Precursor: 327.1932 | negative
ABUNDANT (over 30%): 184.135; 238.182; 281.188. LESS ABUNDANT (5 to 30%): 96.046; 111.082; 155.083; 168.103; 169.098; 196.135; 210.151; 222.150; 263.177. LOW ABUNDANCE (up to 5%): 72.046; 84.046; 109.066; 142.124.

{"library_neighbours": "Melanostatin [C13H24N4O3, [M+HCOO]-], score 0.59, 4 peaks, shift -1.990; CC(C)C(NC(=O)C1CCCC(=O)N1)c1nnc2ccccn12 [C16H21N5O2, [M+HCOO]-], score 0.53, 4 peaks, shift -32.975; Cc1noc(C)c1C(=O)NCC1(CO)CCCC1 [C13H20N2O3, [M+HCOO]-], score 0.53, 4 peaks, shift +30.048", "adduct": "[M+HCOO]-", "neutral_mass": "282.1943", "candidate_formulas": "C12H27FN2O4 (-1.7 ppm), C15H26N2O3 (+2.3 ppm), C13H28F2N2S (+3.1 ppm), C9H27N6O2P (+6.0 ppm); 10 CHNOPSFCl formulas within 10 ppm", "formula": "C15H26N2O3", "groups": "amide; lactam; alcohol", "smiles": "CC1(C)CCCC1(O)CNC(=O)CC1CCCC(=O)N1", "name": "N-[(1-hydroxy-2,2-dimethylcyclopentyl)methyl]-2-(6-oxopiperidin-2-yl)acetamide", "instrument": "Bruker timsTOF Pro 2", "collision_energy": "40 eV", "ccs": "182.3"}
